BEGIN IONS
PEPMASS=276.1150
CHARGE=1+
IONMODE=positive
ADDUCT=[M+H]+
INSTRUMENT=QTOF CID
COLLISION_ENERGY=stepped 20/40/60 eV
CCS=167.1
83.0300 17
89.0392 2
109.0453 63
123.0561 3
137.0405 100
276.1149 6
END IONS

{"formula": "C14H14FN3O2", "diagnostic_ions": "109.0453 = fluorobenzyl", "smiles": "C1CC1c1nnc(CNC(=O)c2cc(C)cc(F)c2)o1"}
